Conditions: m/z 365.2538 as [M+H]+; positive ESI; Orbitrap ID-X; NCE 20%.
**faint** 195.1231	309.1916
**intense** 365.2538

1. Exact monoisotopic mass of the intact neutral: 364.2474
2. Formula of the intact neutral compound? C19H32N4O3
3. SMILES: CC(C)Cn1c(C2CCCO2)nnc1N1CC(C)OC2(CCOCC2)C1
